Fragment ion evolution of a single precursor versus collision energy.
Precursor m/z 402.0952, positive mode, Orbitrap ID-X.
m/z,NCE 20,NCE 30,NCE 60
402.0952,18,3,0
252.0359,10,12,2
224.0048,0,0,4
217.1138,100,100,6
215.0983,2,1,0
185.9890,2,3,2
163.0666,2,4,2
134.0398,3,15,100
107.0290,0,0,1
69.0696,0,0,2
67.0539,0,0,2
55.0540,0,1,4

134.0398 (C8H5FN+) becomes the base peak at high energy, while 217.1138 (C13H14FN2+) holds that role at low energy.
1. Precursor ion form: [M+H]+
2. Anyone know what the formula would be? C19H17ClFN5S
3. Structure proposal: N#Cc1cc(CN2CCC(Nc3ncnc4sc(Cl)cc34)CC2)ccc1F
